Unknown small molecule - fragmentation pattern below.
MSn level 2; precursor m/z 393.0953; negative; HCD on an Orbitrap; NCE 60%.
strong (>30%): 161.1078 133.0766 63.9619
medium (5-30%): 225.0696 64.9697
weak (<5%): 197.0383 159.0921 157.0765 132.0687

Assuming [M-H]-, subtracting the adduct gives 393.0953 + 1.0073 = 394.1026 Da for the neutral.
Candidates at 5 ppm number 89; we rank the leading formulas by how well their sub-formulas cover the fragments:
C16H16F2N6O2S +0.6 ppm, 100%
C17H20FN4O2PS -0.7 ppm, 100%
C18H22N2O4S2 +1.2 ppm, 100%
C15H23FN2O5S2 -1.7 ppm, 100%
Result: C18H22N2O4S2 (+1.2 ppm, RDBE 9). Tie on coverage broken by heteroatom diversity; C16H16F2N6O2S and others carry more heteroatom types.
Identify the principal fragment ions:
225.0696 C10H13N2O2S-, loss of C8H8O2S
161.1078 C10H13N2-, loss of C8H8O4S2
133.0766 C8H9N2-, loss of C10H12O4S2
64.9697 HO2S-, loss of C18H20N2O2S
63.9619 O2S-, loss of C18H21N2O2S
Conclusion: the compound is Cc1ccc(N2CCCS2(=O)=O)cc1NS(=O)(=O)CCc1ccccc1, formula C18H22N2O4S2.
